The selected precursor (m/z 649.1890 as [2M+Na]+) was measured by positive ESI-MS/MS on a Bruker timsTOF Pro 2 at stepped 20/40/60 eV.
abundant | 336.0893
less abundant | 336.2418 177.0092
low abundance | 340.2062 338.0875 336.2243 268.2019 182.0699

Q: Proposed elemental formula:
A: C15H15N5OS
Q: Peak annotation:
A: 336.0893 C15H15N5NaOS+; 177.0092 C6H6N2NaOS+
Q: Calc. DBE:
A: 11
Q: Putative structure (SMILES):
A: Cc1cc(O)nc(CSc2nnc(-c3ccccc3)n2C)n1
